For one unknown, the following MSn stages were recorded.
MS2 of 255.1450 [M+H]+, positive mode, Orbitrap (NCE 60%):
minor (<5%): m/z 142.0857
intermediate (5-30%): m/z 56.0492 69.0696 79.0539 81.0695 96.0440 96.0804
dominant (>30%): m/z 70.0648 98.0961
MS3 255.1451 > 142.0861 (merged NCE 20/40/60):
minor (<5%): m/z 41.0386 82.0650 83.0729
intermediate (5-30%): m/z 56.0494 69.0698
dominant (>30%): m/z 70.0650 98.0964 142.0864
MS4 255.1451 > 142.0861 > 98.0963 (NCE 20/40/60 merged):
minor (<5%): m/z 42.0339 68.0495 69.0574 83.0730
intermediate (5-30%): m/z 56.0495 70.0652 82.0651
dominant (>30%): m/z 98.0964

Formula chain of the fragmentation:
C11H19N4O3+ -(C4H7N3O)-> C7H12NO2+ -(CO2)-> C6H12N+
Give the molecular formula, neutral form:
C11H18N4O3
Structure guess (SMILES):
Cc1nc(CNC(=O)N2CCCC(C)(O)C2)no1
